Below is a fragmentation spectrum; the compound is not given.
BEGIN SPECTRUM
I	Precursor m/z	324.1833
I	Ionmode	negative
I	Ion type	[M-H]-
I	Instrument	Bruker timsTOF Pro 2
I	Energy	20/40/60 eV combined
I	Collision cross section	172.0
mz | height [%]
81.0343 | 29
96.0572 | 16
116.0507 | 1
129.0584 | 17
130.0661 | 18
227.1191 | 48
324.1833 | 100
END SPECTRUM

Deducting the [M-H]- adduct from the precursor gives 324.1833 + 1.0073 = 325.1906 Da.
Accurate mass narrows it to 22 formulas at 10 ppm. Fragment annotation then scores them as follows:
C10H25ClFN9 +0.1 ppm, 85%
C18H23N5O +1.0 ppm, 100%
C13H23F4N5 +5.0 ppm, 85%
Fragment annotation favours C18H23N5O, with a +1.0 ppm error and RDBE of 10.
Main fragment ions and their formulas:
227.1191 C14H15N2O-, loss of C4H7N3
130.0661 C9H8N-, loss of C9H14N4O
129.0584 C9H7N-, loss of C9H15N4O
96.0572 C4H6N3-, loss of C14H16N2O
81.0343 C5H5O-, loss of C13H17N5
Fragmentation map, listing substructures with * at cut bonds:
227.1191 *C1(O)CCCN(Cc2cccc3[nH]ccc23)C1
130.0661 *Cc1cccc2[nH]ccc12
129.0584 *Cc1cccc2[nH]ccc12
96.0572 *Cc1nncn1C
Top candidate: 1-[(1H-indol-4-yl)methyl]-3-[(4-methyl-4H-1,2,4-triazol-3-yl)methyl]piperidin-3-ol, C18H23N5O, SMILES OC1(Cc2nncn2C)CCCN(Cc2cccc3[nH]ccc23)C1
